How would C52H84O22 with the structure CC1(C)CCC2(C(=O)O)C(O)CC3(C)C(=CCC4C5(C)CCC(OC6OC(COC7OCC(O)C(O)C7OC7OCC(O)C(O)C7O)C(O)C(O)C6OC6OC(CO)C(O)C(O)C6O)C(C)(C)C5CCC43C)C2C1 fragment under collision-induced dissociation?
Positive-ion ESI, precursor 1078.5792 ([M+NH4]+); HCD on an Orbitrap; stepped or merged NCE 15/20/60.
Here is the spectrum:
69.033 16 C4H5O+
85.028 27 C4H5O2+
97.028 21 C5H5O2+
133.050 16 C5H9O4+
145.050 28 C6H9O4+
163.060 24 C6H11O5+
211.061 16
229.071 14 C10H13O6+
247.082 15 C10H15O7+
259.082 44 C11H15O7+
265.092 67 C10H17O8+
295.103 100 C11H19O9+
325.113 50 C12H21O10+
427.145 26
455.352 13 C30H47O3+
457.155 22
